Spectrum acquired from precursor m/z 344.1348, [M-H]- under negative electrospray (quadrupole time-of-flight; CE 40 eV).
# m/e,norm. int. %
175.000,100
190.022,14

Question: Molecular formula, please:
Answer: C14H18F3N5O2
Question: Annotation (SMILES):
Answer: CN1CC2C(CCCN2C(=O)Nc2cn(C)nc2C(F)(F)F)C1=O
